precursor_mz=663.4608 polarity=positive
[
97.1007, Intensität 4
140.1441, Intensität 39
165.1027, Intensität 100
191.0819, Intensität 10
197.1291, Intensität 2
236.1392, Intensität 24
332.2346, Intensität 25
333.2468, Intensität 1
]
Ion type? [2M+H]+. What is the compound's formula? C19H29N3O2. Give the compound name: N-ethyl-3-{2-[methyl(4-methylcyclohexyl)amino]acetamido}benzamide. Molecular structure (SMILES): c1cc(NC(=O)CN(C)C2CCC(C)CC2)cc(C(=O)NCC)c1. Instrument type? Bruker timsTOF Pro 2. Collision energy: 60 eV. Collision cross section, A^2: 268.6.
